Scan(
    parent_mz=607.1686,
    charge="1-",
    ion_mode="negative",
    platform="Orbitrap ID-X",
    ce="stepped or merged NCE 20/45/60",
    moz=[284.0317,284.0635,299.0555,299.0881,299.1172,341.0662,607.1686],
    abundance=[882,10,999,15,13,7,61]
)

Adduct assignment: [M-H]-
Uncharged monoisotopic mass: 608.1741
What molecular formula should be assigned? C28H32O15
Parent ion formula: C28H31O15-
Based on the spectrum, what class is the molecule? Phenylpropanoids and polyketides > Flavonoids
To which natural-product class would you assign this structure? Shikimates and Phenylpropanoids / Flavonoids / Flavones
Report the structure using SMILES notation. OCC1OC(Oc2cc(O)c3c(=O)cc(-c4ccc(OC)c(O)c4)oc3c2)C(OC2OC(C)C(O)C(O)C2O)C(O)C1O
Compound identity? Neodiosmin
Which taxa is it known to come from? Citrus maxima, Citrus reticulata, Citrus deliciosa and others
